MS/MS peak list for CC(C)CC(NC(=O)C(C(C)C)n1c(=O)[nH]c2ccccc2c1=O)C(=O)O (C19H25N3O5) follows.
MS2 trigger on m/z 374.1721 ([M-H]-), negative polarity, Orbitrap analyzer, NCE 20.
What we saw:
tall (30-100%): m/z 130.087 [C6H12NO2-],242.093 [C13H12N3O2-],243.076 [C13H11N2O3-]
medium (5-30%): m/z 199.087 [C12H11N2O-],312.171 [C18H22N3O2-],356.161 [C19H22N3O4-],374.172 [C19H24N3O5-]
